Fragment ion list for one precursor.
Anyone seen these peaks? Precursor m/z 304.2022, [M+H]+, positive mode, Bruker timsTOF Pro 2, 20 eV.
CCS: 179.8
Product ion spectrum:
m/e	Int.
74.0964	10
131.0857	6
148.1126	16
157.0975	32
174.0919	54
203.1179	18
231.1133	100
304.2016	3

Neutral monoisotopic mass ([M+H]+): 304.2022 - 1.0073 = 303.1949 Da
10 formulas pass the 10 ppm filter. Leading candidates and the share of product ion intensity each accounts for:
C17H25N3O2 +0.8 ppm, 100%
C10H25N9S -1.4 ppm, 67%
C12H26ClN7 +3.6 ppm, 77%
C10H22FN9O +5.9 ppm, 42%
Note: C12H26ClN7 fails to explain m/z 157.0975, but C17H25N3O2 accounts for it as C7H13N2O2+.
Best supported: C17H25N3O2, mass error +0.8 ppm, RDBE 7.
Fragment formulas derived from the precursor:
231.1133 C13H15N2O2+, loss of diethylamine (C4H11N)
203.1179 C12H15N2O+, loss of C5H11NO
174.0919 C11H12NO+, loss of C6H14N2O
157.0975 C7H13N2O2+, loss of C10H13N
148.1126 C10H14N+, loss of C7H12N2O2
131.0857 C10H11+, loss of C7H15N3O2
74.0964 C4H12N+, loss of C13H14N2O2
Parts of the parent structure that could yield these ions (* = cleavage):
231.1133 *C(=O)CNC(=O)N1CCC(c2ccccc2)C1
203.1179 *CNC(=O)N1CCC(c2ccccc2)C1
174.0919 *C(=O)N1CCC(c2ccccc2)C1
157.0975 *C(=O)NCC(=O)N(CC)CC
What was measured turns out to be CCN(CC)C(=O)CNC(=O)N1CCC(c2ccccc2)C1, i.e. C17H25N3O2.
